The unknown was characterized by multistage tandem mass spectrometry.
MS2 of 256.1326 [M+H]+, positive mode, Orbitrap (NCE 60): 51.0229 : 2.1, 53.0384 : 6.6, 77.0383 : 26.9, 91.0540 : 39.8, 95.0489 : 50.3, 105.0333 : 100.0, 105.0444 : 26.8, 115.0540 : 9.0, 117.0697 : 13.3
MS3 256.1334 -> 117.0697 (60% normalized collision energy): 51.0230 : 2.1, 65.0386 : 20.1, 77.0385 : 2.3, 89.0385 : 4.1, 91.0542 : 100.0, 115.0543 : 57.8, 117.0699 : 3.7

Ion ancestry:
C16H18NO2+ -(C7H9NO2)-> C9H9+
formula: C16H17NO2
smiles: O=C(NC(CO)Cc1ccccc1)c1ccccc1
name: N-benzoylphenylalaninol
